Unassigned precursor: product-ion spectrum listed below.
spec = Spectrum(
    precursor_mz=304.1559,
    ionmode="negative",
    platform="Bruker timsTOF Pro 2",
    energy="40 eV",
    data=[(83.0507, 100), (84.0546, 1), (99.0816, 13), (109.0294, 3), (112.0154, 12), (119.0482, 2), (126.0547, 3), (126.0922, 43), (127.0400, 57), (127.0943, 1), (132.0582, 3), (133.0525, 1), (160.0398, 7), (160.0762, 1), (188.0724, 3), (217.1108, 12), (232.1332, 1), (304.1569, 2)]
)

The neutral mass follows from [M-H]- as 304.1559 + 1.0073 = 305.1632 Da.
Of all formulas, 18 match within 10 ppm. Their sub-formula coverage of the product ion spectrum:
C17H23NO4 +1.5 ppm, 98%
C14H24FNO5 -2.2 ppm, 88%
C12H24ClN5O2 +4.3 ppm, 93%
C11H24N5O3P +4.9 ppm, 94%
C10H20FN7O3 +6.6 ppm, 96%
Coverage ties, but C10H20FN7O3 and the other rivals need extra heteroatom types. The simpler C17H23NO4 is right (+1.5 ppm; RDBE 7).
Major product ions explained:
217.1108 C13H15NO2-, loss of C4H7O2
188.0724 C11H10NO2-, loss of C6H12O2
132.0582 C9H8O-, loss of C8H14NO3
127.0400 C6H7O3-, loss of C11H15NO
126.0922 C7H12NO-, loss of C10H10O3
112.0154 C5H4O3-, loss of C12H18NO
83.0507 C5H7O-, loss of C12H15NO3
The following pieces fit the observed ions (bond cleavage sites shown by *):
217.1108 *CC(=O)N1CCC(c2ccc(OC)cc2)C1
188.0724 *Oc1ccc(C2CCN(C(*)=O)C2)cc1
127.0400 *C(=O)CC(C)(C)C(=O)O
Pretty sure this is COc1ccc(C2CCN(C(=O)CC(C)(C)C(=O)O)C2)cc1 - formula checks out as C17H23NO4.
